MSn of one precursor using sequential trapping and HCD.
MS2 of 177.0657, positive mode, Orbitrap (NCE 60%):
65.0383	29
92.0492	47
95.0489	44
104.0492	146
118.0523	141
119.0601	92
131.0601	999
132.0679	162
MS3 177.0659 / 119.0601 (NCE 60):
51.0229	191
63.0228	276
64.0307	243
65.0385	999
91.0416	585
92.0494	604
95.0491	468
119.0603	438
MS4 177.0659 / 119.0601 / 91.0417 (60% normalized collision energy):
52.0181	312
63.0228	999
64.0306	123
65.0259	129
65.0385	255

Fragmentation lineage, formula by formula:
C9H9N2O2+, minus C2H2O2 gives C7H7N2+, minus CH2N gives C6H5N+
Precursor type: [M+H]+
What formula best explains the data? C9H8N2O2
Give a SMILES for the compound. O=C(O)Cn1cnc2ccccc21
